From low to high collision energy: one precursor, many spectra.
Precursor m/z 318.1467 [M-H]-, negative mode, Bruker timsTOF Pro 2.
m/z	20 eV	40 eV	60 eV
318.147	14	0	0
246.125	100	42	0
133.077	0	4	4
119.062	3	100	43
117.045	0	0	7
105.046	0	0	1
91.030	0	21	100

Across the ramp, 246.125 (C13H16N3O2-) is the base peak at the low end and 91.030 (C5H3N2-) at the high end.
Formula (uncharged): C16H21N3O4. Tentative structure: O=C(O)CCN(C(=O)c1ccnc(C2CC2)n1)C1CCOCC1.
